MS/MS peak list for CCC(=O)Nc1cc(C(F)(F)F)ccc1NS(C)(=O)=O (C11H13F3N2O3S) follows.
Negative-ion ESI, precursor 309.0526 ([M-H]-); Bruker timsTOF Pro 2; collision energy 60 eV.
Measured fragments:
m/z 155.0428=100 <C7H5F2N2->,181.0218=29 <C8H3F2N2O->,115.0303=19,135.0365=13,201.0278=8 <C8H4F3N2O->,175.0493=8 <C7H6F3N2->,198.0412=8,78.9861=7 <CH3O2S->,88.0195=6,161.0154=5,174.0410=4,63.9625=4 <O2S->.
CCS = 164.4
